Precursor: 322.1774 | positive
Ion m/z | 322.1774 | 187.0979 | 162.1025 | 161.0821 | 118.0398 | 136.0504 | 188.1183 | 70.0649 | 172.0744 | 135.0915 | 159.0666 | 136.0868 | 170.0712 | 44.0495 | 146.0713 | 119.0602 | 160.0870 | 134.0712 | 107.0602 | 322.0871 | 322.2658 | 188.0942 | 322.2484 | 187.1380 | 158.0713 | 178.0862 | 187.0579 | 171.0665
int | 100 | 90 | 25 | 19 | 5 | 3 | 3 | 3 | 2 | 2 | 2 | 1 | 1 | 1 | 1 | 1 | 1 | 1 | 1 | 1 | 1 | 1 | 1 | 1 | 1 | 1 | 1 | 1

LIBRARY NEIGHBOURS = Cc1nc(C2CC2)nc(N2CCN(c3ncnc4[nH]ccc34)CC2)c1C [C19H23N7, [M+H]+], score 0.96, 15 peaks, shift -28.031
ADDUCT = [M+H]+
NEUTRAL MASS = 321.1702
FORMULA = C17H19N7
FRAGMENTS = 187.0979 C10H11N4+; 162.1025 C9H12N3+; 161.0821 C8H9N4+
GROUPS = piperazine, pyrimidine
SMILES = c1nc2c(c(N3CCN(c4ncnc5[nH]ccc45)CC3)n1)CCC2
INSTRUMENT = Orbitrap ID-X
COLLISION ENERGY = NCE 20/45/60 merged
